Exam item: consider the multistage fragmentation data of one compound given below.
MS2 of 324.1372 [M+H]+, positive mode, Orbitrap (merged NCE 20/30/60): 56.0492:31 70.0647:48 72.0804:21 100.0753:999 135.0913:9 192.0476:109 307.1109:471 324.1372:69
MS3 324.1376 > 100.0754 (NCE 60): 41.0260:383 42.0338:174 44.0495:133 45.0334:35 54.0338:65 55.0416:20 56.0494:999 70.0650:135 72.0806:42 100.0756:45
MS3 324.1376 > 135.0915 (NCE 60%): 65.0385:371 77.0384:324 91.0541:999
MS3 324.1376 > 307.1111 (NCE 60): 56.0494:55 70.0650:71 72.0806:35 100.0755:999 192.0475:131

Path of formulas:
C15H22N3O3S+ -(C10H12N2O2S)-> C5H10NO+
C15H22N3O3S+ -(H3N)-> C15H19N2O3S+
Question: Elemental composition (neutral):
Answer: C15H21N3O3S
Question: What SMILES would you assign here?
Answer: NC(=O)c1c(NC(=O)CN2CCOCC2)sc2c1CCCC2
Question: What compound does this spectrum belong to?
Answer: 2-[(morpholin-4-ylacetyl)amino]-4,5,6,7-tetrahydro-1-benzothiophene-3-carboxamide
